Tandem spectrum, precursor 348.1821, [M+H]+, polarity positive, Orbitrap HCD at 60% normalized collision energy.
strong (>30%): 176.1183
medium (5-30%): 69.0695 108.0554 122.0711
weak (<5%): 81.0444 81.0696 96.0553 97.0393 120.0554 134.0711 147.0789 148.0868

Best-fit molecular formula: C20H21N5O. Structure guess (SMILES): n1ccncc1N1CCC(COc2cc(-c3ccccc3)ncn2)CC1.
